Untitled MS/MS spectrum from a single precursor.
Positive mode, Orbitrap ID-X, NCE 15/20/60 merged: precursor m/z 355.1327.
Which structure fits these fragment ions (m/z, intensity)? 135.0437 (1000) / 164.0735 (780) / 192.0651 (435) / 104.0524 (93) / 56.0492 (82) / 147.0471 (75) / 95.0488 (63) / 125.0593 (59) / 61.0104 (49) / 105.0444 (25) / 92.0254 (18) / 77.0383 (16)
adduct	[M+H]+
neutral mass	354.1249
precursor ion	C16H23N2O5S+
fragments	192.0651 C10H10NO3+; 164.0735 C6H14NO2S+; 147.0471 C6H11O2S+; 135.0437 C8H7O2+; 104.0524 C4H10NS+; 95.0488 C6H7O+; 61.0104 C2H5S+; 56.0492 C3H6N+
formula	C16H22N2O5S
rdbe	7
name	methyl N-((4-methoxyphenyl)carbonyl)glycylmethioninate
smiles	COC(=O)C(CCSC)NC(=O)CNC(=O)c1ccc(OC)cc1
